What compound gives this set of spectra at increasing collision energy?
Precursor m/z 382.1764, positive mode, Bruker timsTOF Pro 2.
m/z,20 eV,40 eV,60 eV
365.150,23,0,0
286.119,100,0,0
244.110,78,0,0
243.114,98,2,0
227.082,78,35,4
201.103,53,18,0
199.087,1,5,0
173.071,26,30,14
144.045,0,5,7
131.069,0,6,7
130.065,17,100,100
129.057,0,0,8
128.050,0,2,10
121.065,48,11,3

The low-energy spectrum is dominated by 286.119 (C15H16N3O3+), the high-energy spectrum by 130.065 (C9H8N+).
How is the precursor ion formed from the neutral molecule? [M+H]+
Proposed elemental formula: C21H23N3O4
Write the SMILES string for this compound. CCc1ccc(C2COCCN2C(=O)Cn2cc(C(N)=O)c3ccccc32)o1
